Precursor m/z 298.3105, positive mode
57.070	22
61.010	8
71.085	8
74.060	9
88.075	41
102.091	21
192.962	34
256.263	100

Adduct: [M+H]+
Neutral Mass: 297.3032
Candidate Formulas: C19H39NO (+0.2 ppm)
Formula: C19H39NO
Precursor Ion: C19H40NO+
Fragments: 256.263 C16H34NO+, 88.075 C4H10NO+, 57.070 C4H9+
Diagnostic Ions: 57.070 = butyl cation
Class: Fatty Acyls
Groups: amide; long alkyl chain
Smiles: C(CCCCCCCC)CCCCCCC(=O)NC(C)C
Name: Palmitoylisopropylamide
Instrument: Orbitrap ID-X
Collision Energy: NCE 45
